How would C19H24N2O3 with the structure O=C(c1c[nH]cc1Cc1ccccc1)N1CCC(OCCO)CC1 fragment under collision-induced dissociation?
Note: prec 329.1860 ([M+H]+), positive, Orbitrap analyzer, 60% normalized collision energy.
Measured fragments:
184.075	100
166.065	57
167.073	40
84.080	39
183.068	37
129.069	21
91.054	16
157.064	16
